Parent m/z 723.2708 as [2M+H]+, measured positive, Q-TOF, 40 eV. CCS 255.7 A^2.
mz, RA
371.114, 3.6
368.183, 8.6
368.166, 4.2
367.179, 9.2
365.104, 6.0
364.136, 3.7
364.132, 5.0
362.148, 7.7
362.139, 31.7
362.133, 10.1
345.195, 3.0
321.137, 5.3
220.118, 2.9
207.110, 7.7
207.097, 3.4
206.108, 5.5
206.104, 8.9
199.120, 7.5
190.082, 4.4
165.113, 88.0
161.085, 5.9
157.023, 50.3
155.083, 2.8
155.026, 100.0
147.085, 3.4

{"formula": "C17H20ClN5O2", "fragments": "206.104 C9H12N5O+, 155.026 C8H8ClO+", "rdbe": "10", "smiles": "C1CN(c2ncccn2)CCN1C(=O)NCc1ccc(Cl)cc1OC"}
